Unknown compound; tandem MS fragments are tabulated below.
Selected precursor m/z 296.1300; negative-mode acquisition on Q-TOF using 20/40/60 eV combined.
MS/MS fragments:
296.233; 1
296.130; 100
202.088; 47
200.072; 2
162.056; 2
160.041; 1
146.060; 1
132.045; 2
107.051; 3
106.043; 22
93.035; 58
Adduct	[M-H]-
Fragments	202.088 C12H12NO2-; 106.043 C7H6O-; 93.035 C6H5O-
Formula	C18H19NO3
Smiles	Cc1ccc(C(=O)N2CCC(Oc3ccccc3)C2)cc1O
